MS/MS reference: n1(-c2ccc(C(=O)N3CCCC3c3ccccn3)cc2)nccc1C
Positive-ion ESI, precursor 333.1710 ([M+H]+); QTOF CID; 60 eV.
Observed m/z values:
intense, above 30% of base peak:
116.050 / 130.066 / 157.077 / 185.072
moderate, 5-30%:
89.039 / 90.035 / 103.055 / 128.059 / 142.053 / 155.061 / 156.069
CCS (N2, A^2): 186.1
